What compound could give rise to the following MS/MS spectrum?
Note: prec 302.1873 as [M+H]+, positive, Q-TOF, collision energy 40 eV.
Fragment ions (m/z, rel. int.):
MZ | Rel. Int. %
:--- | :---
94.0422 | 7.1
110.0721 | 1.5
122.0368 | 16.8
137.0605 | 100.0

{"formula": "C17H23N3O2", "groups": "phenol, methoxy, benzene ring, pyrazole", "smiles": "C1CCC(n2ncc(NCc3ccc(OC)c(O)c3)c2C)C1"}
